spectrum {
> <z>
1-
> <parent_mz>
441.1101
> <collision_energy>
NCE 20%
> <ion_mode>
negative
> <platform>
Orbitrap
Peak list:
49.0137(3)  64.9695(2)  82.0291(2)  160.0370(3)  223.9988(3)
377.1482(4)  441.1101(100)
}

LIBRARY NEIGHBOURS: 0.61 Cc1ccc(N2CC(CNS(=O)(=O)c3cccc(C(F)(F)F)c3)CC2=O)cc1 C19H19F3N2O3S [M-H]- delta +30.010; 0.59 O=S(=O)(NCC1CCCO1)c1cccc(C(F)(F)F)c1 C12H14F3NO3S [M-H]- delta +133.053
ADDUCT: [M-H]-
CANDIDATE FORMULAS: C20H21F3N2O4S (-0.1 ppm), C13H29F2N2O6PS2 (+0.2 ppm), C17H25ClF6O2S (+1.3 ppm), C21H17F3N6S (-3.1 ppm), C16H20F5N4O3P (-4.4 ppm); 160 CHNOPSFCl formulas within 5 ppm
FORMULA: C20H21F3N2O4S
SMILES: CCOc1ccc(N2CC(CNS(=O)(=O)c3ccccc3C(F)(F)F)CC2=O)cc1
